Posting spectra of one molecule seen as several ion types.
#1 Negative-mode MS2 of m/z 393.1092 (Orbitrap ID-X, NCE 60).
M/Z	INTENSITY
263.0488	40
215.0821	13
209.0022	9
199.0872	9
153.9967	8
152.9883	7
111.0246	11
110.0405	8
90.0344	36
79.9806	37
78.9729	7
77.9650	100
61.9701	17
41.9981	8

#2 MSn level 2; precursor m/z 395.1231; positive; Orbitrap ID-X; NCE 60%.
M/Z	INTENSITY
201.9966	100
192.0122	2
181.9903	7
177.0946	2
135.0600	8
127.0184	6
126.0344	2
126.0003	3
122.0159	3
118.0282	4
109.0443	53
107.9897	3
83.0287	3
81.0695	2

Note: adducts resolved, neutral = 394.1165 from 393.1092 as [M-H]-, 394.1158 from 395.1231 as [M+H]+.
Give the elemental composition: C19H20F2N2O3S
Major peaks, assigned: from the [M-H]- precursor, 263.0488 C12H11N2O3S-; 90.0344 C6H4N-; 79.9806 H2NO2S-; 77.9650 NO2S-; 61.9701 NOS-
Suggested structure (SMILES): NS(=O)(=O)c1cc(C(=O)N2CCCCC2Cc2ccc(F)cc2)ccc1F
